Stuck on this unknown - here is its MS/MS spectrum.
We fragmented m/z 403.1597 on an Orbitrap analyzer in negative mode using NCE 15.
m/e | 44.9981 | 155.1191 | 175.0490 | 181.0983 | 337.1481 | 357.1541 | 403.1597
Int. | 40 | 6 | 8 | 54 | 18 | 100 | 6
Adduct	[M+HCOO]-
Formula	C16H21F3N4O2
Smiles	C1CC(CNC(=O)NCc2cnccc2C(F)(F)F)(C(=O)NCC)C1
Name	N-ethyl-1-{[({[4-(trifluoromethyl)pyridin-3-yl]methyl}carbamoyl)amino]methyl}cyclobutane-1-carboxamide
